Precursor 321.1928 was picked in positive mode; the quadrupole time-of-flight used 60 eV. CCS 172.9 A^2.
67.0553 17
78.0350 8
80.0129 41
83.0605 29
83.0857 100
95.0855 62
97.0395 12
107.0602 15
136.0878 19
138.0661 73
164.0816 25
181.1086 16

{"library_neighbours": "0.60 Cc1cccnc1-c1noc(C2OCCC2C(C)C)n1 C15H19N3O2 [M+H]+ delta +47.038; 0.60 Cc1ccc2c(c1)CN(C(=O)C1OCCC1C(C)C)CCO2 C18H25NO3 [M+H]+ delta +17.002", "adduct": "[M+H]+", "candidate_formulas": "C16H24N4O3 (+2.1 ppm), C14H26F2N4S (+2.8 ppm), C15H28O7 (+6.3 ppm), C13H28N4O3S (-8.4 ppm); 19 CHNOPSFCl formulas within 10 ppm", "formula": "C16H24N4O3", "fragments": "95.0855 C7H11+, 83.0857 C6H11+, 80.0129 C4H2NO+", "smiles": "O=C(C1OCCC1C(C)C)N1CCN(c2ccc(=O)[nH]n2)CC1"}
